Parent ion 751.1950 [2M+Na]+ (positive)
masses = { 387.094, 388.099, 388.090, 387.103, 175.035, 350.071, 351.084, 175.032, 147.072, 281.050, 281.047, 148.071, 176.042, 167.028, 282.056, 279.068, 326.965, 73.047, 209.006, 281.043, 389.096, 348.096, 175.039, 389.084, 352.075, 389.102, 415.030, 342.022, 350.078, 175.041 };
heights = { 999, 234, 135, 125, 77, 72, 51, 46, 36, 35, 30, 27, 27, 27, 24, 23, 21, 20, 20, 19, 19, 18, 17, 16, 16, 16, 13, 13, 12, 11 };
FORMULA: C18H15F3N2O3
PRECURSOR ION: C36H30F6N4NaO6+
SMILES: O=C1CC(C(=O)NCc2ccc(OC(F)(F)F)cc2)c2ccccc2N1
INSTRUMENT: Bruker timsTOF Pro 2
COLLISION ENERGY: 60 eV
CCS: 253.1
